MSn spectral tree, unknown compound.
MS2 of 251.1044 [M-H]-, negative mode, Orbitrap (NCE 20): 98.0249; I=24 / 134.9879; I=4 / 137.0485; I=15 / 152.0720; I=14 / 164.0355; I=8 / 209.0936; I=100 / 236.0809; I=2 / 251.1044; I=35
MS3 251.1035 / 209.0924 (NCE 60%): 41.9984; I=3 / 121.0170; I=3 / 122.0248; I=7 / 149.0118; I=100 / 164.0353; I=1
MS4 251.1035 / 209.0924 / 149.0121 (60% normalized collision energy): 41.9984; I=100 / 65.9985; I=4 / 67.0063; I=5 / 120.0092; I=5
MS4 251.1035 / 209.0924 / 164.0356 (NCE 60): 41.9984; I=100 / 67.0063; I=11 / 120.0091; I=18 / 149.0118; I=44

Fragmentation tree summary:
C12H15N2O4-, minus C2H2O gives C10H13N2O3-, minus C2H7N gives C8H6NO3-
Q: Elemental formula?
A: C12H16N2O4
Q: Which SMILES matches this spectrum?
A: COc1ccc(OC)c(NC(=O)CNC(C)=O)c1
